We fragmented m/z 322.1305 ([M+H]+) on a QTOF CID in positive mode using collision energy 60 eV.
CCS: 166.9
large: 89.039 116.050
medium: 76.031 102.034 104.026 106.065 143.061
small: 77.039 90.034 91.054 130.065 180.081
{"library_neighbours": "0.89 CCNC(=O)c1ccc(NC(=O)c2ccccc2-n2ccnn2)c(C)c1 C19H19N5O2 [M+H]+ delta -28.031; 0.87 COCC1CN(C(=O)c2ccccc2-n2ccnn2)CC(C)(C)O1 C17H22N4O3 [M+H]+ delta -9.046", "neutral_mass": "321.1226", "formula": "C17H15N5O2", "diagnostic_ions": "91.054 = benzyl/tropylium; 77.039 = phenyl", "groups": "amide; benzene ring", "smiles": "NC(=O)Cc1ccc(NC(=O)c2ccccc2-n2ccnn2)cc1", "name": "N-[4-(carbamoylmethyl)phenyl]-2-(1H-1,2,3-triazol-1-yl)benzamide"}
